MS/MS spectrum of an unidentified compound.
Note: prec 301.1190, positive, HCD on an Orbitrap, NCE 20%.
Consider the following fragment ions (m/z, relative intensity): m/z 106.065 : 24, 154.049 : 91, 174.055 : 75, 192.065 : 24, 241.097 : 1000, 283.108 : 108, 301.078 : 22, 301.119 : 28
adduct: [M+H]+
neutral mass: 300.1110
precursor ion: C16H17N2O4+
fragments: 283.108 C16H15N2O3+; 241.097 C14H13N2O2+; 174.055 C10H8NO2+
neutral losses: H2O (water) to 283.108; C2H4O2 (acetic acid) to 241.097
formula: C16H16N2O4
rdbe: 10
groups: carboxylic acid; amide; benzene ring
smiles: O=C(O)CCc1ccc(NC(=O)c2cc(C3CC3)on2)cc1
